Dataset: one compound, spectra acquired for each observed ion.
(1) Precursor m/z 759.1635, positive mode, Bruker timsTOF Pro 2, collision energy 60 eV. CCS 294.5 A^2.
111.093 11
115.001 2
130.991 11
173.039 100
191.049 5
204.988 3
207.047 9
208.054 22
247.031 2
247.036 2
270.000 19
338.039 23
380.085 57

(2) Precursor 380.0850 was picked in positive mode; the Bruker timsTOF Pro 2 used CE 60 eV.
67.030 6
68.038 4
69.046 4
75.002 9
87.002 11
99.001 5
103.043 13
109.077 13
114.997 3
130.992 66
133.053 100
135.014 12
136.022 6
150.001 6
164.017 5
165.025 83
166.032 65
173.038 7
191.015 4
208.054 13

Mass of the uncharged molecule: 379.0781 from 759.1635 as [2M+H]+, 379.0777 from 380.0850 as [M+H]+.
1. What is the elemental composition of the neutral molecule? C15H17N5O3S2
2. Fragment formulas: from the [2M+H]+ precursor, 270.000 C9H8N3O3S2+, 208.054 C9H10N3OS+, 130.991 C3H3N2O2S+, 111.093 C6H11N2+
3. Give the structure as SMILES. n1c(-c2cccc(OC)c2)nsc1NS(=O)(=O)c1cn(C(C)C)cn1
